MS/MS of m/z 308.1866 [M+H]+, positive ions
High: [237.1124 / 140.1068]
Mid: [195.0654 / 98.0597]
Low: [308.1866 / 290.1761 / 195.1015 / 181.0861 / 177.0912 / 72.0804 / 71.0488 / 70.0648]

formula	C17H25NO4
class	Organic oxygen compounds > Organooxygen compounds > Carbonyl compounds
smiles	COc1cc(OC)c(C(=O)CCCN2CCCC2)c(OC)c1
name	Buflomedil
instrument	Orbitrap ID-X
collision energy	30% (normalized)
